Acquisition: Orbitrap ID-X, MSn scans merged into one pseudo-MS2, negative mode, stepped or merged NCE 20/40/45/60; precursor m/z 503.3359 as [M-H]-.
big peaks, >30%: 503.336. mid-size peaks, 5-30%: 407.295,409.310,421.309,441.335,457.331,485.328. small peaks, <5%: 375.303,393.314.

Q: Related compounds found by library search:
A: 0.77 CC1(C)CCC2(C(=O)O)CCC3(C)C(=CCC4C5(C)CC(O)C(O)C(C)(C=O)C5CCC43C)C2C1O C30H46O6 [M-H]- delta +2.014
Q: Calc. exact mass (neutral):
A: 504.3451
Q: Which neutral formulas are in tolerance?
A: C20H46F2N6O6 (-3.0 ppm), C24H41FN10O (-3.4 ppm), C30H48O6 (-3.8 ppm), C25H48N2O8 (+4.2 ppm); 35 CHNOPSFCl formulas within 5 ppm
Q: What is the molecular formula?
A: C30H48O6
Q: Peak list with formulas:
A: 441.335 C29H45O3-; 421.309 C29H41O2-; 409.310 C28H41O2-
Q: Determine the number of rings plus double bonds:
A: 7
Q: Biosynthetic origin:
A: Terpenoids / Triterpenoids / Oleanane triterpenoids
Q: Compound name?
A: arjungenin
Q: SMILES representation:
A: CC1(C)CCC2(C(=O)O)CCC3(C)C(=CCC4C5(C)CC(O)C(O)C(C)(CO)C5CCC43C)C2C1O
Q: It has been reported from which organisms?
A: Vochysia divergens, Terminalia engleri, Terminalia chebula and 10 more
